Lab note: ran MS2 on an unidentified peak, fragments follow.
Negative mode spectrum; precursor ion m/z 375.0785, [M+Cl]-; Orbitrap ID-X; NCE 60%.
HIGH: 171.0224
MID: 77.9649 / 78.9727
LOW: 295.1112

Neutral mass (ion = [M+Cl]-): 375.0785 - 34.9694 = 340.1091 Da.
41 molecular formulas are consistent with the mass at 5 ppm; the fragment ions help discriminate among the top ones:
C13H22F2N2O2S2 +0.1 ppm, 100%
C15H20N2O5S -0.6 ppm, 100%
C10H21ClN6O3S +1.9 ppm, 100%
C9H21N6O4PS +2.5 ppm, 100%
C10H20F4N2O4S +3.3 ppm, 100%
Result: C15H20N2O5S (-0.6 ppm, RDBE 7). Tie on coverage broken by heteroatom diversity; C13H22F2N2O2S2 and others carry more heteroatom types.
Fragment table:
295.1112 C14H19N2O3S-, loss of CHClO2
78.9727 HNO2S-, loss of C15H19ClNO3
77.9649 NO2S-, loss of C15H20ClNO3
Spectrum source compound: CC1(C)CC(CCC(=O)Nc2ccc(S(N)(=O)=O)cc2)C(=O)O1, C15H20N2O5S.
